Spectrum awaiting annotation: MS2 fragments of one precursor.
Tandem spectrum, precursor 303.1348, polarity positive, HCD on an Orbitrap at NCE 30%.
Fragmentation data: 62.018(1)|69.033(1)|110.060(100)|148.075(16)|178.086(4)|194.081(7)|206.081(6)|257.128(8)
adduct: [M+H]+
formula: C16H18N2O4
smiles: Cc1nc(CN2CCOc3ccccc3C2C(=O)O)oc1C
